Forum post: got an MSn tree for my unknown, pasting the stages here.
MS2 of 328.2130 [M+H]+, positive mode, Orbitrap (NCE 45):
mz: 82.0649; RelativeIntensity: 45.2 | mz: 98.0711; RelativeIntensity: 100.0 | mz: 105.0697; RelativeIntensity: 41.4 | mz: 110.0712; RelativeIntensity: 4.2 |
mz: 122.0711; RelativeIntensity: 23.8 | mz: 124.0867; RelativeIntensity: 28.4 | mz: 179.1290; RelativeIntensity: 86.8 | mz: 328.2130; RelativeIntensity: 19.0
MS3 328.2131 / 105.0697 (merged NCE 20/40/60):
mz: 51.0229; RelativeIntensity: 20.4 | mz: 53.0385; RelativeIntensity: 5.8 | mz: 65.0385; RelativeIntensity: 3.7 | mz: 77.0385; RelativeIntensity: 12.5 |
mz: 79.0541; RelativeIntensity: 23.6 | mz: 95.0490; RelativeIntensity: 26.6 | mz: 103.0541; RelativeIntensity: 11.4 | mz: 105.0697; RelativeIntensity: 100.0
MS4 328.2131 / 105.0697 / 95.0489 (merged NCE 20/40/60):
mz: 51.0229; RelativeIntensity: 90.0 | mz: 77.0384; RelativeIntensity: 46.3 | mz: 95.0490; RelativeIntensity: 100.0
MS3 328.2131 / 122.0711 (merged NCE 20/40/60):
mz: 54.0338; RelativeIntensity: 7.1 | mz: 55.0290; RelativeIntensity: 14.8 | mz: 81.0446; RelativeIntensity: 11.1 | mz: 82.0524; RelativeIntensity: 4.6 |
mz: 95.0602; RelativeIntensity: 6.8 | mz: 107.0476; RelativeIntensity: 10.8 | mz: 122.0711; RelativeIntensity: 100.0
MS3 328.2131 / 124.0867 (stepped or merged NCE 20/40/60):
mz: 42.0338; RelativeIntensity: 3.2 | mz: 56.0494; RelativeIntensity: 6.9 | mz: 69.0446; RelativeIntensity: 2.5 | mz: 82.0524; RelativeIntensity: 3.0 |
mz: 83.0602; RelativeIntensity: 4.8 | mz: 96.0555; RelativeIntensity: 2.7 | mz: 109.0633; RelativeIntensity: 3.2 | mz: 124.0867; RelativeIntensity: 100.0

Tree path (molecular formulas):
C18H26N5O+, minus C10H17N5O gives C8H9+
C18H26N5O+, minus C12H18N2O gives C6H8N3+
C18H26N5O+, minus C12H16N2O gives C6H10N3+
formula: C18H25N5O
smiles: Cc1ccc(CNC(=O)CN2CCN(c3nccn3C)CC2)cc1
